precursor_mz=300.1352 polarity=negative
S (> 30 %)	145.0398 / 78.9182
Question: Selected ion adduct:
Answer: [M-H]-
Question: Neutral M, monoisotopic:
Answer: 301.1426
Question: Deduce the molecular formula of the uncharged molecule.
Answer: C16H19N3O3
Question: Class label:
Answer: Diazanaphthalenes
Question: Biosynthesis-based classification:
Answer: Alkaloids / Anthranilic acid alkaloids / Quinazoline alkaloids
Question: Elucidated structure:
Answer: O=C(CC1NCCCC1O)Cn1cnc2ccccc2c1=O
Question: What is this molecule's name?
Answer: Febrifugine
Question: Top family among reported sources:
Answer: Hydrangeaceae
Question: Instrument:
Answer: Orbitrap ID-X
Question: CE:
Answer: NCE 60
